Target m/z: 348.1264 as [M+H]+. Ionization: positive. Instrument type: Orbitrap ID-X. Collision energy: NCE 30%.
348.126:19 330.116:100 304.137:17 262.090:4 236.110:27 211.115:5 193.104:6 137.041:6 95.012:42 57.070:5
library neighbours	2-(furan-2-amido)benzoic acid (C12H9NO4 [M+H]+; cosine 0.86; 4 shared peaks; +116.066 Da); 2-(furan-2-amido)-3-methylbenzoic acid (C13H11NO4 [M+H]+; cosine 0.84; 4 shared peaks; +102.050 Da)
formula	C18H21NO4S
fragments	330.116 C18H20NO3S+, 236.110 C13H18NOS+, 95.012 C5H3O2+
groups	carboxylic acid; amide; furan; thiophene
smiles	CC(C)(C)C1CCc2c(sc(NC(=O)c3ccco3)c2C(=O)O)C1
name	CaCCinh-A01
